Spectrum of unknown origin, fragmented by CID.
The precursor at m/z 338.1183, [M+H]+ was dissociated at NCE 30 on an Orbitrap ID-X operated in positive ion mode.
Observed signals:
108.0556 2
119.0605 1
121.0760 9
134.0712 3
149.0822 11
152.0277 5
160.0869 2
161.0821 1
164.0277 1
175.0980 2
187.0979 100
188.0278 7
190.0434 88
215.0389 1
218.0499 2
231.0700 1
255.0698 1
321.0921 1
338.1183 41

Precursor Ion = C16H16N7S+
Formula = C16H15N7S
Smiles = c1(N2CC(Nc3cc(C)nc4ccnn34)C2)ncnc2ccsc12
